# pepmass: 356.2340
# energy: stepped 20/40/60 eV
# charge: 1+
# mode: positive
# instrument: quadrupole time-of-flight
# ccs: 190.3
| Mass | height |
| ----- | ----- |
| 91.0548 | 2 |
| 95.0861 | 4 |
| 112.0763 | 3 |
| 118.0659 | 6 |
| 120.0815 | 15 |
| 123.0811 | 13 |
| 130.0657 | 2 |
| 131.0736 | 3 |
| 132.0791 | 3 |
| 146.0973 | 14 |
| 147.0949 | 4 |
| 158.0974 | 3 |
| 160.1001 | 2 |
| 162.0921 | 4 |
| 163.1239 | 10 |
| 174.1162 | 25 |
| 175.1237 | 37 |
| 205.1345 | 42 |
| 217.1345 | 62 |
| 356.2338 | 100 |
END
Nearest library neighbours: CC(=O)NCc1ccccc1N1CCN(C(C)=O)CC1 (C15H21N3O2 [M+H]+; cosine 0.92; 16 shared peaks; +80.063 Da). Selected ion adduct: [M+H]+. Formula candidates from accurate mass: C21H29N3O2 (+2.1 ppm), C18H33N3O2S (-7.4 ppm), C14H34N3O5P (+8.8 ppm), C19H28F3N3 (+9.0 ppm), C11H33N9S2 (-9.3 ppm); 31 CHNOPSFCl formulas within 10 ppm. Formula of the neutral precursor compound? C21H29N3O2. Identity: N-{[2-(4-acetylpiperazin-1-yl)phenyl]methyl}spiro[2.4]heptane-1-carboxamide. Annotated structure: CC(=O)N1CCN(c2ccccc2CNC(=O)C2CC23CCCC3)CC1.
